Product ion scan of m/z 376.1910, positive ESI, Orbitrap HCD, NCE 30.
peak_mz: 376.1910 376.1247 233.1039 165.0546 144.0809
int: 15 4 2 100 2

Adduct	[M+H]+
Formula	C24H25NO3
Smiles	c1ccccc1C(CCNC(=O)c1c(OC)cccc1OC)c1ccccc1
